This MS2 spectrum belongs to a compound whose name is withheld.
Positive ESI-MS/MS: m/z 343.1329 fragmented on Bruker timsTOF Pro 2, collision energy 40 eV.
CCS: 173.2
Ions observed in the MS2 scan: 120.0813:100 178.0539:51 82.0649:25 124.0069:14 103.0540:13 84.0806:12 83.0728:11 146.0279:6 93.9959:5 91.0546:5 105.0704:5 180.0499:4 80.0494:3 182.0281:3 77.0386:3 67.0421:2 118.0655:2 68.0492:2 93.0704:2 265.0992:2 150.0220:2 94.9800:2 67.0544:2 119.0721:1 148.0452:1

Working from [M+H]+: M = 343.1329 - 1.0073 = 342.1256 Da.
Formula: C15H22N2O5S, +2.0 ppm, RDBE 6 (one of 74 candidates at 10 ppm).
So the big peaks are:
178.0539 C6H12NO3S+, loss of C9H11NO2
124.0069 C2H6NO3S+, loss of C13H17NO2
120.0813 C8H10N+, loss of C7H13NO5S; phenylalanine immonium
103.0540 C8H7+, loss of C7H16N2O5S
84.0806 C5H10N+, loss of C10H13NO5S; tetrahydropyridinium (piperidine type)
83.0728 C5H9N+, loss of C10H14NO5S
82.0649 C5H8N+, loss of C10H15NO5S
Fragments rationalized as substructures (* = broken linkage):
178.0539 *S(=O)(=O)N1CCC(OC)CC1
120.0813 *NC(*)Cc1ccccc1
103.0540 *C(*)Cc1ccccc1
84.0806 *C1CCN(*)CC1
Everything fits COC1CCN(S(=O)(=O)NC(Cc2ccccc2)C(=O)O)CC1, a C15H22N2O5S molecule.
Stereochemical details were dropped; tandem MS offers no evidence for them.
